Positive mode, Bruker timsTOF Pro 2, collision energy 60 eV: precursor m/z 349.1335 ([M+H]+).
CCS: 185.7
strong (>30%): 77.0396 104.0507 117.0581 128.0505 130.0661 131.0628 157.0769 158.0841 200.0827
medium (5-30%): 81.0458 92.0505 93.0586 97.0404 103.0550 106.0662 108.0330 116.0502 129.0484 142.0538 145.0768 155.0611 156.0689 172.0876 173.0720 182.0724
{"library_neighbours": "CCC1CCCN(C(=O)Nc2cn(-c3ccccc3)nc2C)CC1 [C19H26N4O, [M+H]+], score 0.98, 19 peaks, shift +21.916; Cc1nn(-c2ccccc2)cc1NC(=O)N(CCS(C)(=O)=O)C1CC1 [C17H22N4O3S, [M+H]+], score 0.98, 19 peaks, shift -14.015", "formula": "C16H20N4O3S", "precursor_ion": "C16H21N4O3S+", "rdbe": "9", "smiles": "Cc1nn(-c2ccccc2)cc1NC(=O)NC1(C)CCS(=O)(=O)C1"}
